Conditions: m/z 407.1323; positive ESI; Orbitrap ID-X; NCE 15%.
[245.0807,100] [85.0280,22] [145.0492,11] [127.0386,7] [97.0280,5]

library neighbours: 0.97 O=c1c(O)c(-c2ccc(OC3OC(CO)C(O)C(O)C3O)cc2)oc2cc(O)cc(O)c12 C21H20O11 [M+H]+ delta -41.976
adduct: [M+H]+
neutral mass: 406.1264
formula: C20H22O9
precursor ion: C20H23O9+
fragments: 245.0807 C14H13O4+, 145.0492 C6H9O4+, 127.0386 C6H7O3+, 97.0280 C5H5O2+, 85.0280 C4H5O2+
neutral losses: C6H10O5 (an anhydrohexose) to 245.0807
class: Phenylpropanoids and polyketides > Stilbenes > Stilbene glycosides
groups: phenol, alcohol, glycoside, benzene ring
name: Astringin
smiles: OCC1OC(Oc2cc(O)cc(C=Cc3ccc(O)c(O)c3)c2)C(O)C(O)C1O
main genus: Picea
